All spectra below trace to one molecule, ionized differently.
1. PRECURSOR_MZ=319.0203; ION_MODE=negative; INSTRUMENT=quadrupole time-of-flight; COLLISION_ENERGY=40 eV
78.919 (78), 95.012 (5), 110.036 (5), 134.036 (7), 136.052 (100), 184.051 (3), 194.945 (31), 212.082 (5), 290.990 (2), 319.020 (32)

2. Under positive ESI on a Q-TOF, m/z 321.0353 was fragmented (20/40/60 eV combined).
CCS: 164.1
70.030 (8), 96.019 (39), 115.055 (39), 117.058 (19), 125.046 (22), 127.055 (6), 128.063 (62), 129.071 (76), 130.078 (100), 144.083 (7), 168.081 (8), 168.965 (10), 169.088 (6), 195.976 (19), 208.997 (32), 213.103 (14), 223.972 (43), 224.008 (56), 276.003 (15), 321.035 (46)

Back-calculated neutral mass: 320.0276 from 319.0203 as [M-H]-, 320.0280 from 321.0353 as [M+H]+.
Q: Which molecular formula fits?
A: C13H13BrN4O
Q: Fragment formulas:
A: from the [M-H]- precursor, 194.945 C8H4BrO-, 136.052 C6H6N3O-, 134.036 C6H4N3O-, 95.012 C3HN3O-, 78.919 Br-
Q: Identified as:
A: 4-[2-(3-bromophenyl)pyrrolidine-1-carbonyl]-1H-1,2,3-triazole
Q: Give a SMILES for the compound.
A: c1(C2CCCN2C(=O)c2c[nH]nn2)cccc(Br)c1
